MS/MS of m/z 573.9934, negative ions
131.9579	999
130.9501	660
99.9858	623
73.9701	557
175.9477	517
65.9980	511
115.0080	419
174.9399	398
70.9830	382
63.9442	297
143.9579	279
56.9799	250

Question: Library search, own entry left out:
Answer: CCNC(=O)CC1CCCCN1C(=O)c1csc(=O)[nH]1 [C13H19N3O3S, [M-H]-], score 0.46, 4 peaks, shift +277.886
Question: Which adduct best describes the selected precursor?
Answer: [M-H]-
Question: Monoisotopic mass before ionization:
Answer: 575.0021
Question: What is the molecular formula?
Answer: C17H17N7O8S4
Question: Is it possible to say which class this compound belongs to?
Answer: Beta lactams
Question: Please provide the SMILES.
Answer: COC1(NC(=O)C2SC(=C(C(N)=O)C(=O)O)S2)C(=O)N2C(C(=O)O)=C(CSc3nnnn3C)CSC21
Question: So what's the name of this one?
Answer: cefotetan
Question: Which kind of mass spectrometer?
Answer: Orbitrap ID-X
Question: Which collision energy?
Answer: 60% (normalized)
